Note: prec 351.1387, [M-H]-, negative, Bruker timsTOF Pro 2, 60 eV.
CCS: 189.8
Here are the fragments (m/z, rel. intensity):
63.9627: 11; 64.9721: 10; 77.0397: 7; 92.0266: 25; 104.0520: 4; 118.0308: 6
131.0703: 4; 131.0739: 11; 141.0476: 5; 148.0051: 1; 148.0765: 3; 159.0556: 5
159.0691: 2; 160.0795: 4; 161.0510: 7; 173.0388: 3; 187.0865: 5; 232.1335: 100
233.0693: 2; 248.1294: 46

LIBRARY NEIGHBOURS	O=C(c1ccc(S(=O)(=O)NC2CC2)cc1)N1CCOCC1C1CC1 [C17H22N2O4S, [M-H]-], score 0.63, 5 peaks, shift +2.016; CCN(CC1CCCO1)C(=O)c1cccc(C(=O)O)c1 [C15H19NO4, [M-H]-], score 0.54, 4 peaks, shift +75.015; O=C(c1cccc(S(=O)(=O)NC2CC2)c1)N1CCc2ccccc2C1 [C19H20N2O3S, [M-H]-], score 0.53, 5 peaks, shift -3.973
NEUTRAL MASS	352.1457
FORMULA	C17H24N2O4S
SMILES	CCN(CC1CCCO1)C(=O)c1ccc(S(=O)(=O)NC2CC2)cc1
